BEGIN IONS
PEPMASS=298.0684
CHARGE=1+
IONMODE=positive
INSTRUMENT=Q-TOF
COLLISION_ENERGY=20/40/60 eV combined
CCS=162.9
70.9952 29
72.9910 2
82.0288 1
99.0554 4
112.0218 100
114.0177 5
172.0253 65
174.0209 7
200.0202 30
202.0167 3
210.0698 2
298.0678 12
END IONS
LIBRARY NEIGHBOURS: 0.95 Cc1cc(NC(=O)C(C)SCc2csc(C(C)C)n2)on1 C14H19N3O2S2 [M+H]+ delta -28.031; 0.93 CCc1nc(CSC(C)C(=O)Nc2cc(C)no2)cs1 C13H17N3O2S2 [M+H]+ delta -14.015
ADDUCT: [M+H]+
NEUTRAL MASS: 297.0606
FORMULA: C12H15N3O2S2
GROUPS: amide; thioether; thiazole
SMILES: Cc1cc(NC(=O)C(C)SCc2csc(C)n2)on1
